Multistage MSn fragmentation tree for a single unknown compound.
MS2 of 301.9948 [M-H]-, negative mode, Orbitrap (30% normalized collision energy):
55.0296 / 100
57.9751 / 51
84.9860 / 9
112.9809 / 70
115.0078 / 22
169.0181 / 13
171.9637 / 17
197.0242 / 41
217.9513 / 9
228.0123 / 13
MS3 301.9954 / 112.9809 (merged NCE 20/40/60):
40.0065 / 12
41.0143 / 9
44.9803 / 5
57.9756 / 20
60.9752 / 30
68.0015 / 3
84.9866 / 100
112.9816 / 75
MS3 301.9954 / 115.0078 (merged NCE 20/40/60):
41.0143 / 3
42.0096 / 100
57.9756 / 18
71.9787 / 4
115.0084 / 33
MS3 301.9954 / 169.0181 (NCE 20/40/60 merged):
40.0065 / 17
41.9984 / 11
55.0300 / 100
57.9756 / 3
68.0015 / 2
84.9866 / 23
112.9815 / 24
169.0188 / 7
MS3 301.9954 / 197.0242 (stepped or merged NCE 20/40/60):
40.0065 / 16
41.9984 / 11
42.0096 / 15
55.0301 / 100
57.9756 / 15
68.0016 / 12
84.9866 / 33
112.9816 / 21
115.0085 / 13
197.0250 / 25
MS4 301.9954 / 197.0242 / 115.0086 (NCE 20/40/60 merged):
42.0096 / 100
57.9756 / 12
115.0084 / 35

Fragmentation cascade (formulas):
C7H8N7OS3-, minus C4H7N5S2 gives C3HN2OS-
C7H8N7OS3-, minus C5H5N3OS2 gives C2H3N4S-
Question: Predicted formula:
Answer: C7H9N7OS3
Question: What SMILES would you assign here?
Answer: CSc1nnc(NC(=O)CSc2nnnn2C)s1
